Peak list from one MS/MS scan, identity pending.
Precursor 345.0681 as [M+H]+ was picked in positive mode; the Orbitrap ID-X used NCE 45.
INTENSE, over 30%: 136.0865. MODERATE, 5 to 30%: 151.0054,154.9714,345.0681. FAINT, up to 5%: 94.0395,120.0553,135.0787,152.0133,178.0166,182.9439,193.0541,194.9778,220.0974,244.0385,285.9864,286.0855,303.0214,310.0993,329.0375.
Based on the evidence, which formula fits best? C15H13ClN6S. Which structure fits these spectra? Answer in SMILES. c1cccc(Cl)c1-c1nn2c(-c3cc(C(C)C)[nH]n3)nnc2s1.
